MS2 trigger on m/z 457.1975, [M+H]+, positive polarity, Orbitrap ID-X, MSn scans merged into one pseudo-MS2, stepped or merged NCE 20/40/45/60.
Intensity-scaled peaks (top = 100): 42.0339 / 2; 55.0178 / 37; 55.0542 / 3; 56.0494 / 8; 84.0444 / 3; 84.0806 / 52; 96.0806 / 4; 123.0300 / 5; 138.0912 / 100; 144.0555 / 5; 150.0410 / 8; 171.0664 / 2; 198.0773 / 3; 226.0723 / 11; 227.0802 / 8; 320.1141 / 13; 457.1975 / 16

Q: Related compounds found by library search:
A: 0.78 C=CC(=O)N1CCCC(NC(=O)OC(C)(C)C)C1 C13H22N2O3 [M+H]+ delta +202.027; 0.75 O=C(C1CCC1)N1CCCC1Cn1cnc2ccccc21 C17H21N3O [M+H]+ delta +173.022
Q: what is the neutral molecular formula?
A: C25H24N6O3
Q: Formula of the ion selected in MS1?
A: C25H25N6O3+
Q: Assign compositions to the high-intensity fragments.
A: 138.0912 C8H12NO+, 84.0806 C5H10N+, 55.0178 C3H3O+
Q: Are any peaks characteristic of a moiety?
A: 84.0806 = tetrahydropyridinium (piperidine type)
Q: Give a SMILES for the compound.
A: C=CC(=O)N1CCCC(n2c(=O)n(-c3ccc(Oc4ccccc4)cc3)c3c(N)ncnc32)C1
